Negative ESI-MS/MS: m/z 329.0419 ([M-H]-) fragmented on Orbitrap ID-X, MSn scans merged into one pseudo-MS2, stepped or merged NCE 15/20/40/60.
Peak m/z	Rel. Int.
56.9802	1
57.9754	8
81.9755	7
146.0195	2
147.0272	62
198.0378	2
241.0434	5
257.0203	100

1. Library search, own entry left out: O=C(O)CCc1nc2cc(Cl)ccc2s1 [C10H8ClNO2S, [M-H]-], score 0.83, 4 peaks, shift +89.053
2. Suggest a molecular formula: C16H14N2O2S2
3. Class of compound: Thienopyrimidines
4. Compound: TTP 22
5. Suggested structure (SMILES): Cc1ccc(-c2csc3ncnc(SCCC(=O)O)c23)cc1
